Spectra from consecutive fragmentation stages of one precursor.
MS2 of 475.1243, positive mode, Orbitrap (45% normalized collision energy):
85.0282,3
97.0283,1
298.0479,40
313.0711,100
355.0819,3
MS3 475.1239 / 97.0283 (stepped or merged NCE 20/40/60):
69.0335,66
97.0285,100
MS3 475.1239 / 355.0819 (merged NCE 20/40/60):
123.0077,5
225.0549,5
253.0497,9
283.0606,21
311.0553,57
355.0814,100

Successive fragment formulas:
C23H23O11+, minus C18H18O9 gives C5H5O2+
C23H23O11+, minus C4H8O4 gives C19H15O7+
ADDUCT	[M+H]+
FORMULA	C23H22O11
CLASS	Phenylpropanoids and polyketides > Isoflavonoids > Isoflavonoid O-glycosides
SMILES	COc1c2c(cc3occ(-c4ccc(OC5OC(CO)C(O)C(O)C5O)cc4)c(=O)c13)OCO2
NAME	5-Methoxy-4'-(beta-D-glucopyranosyloxy)-6,7-(methylenedioxy)isoflavone
MAIN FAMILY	Iridaceae
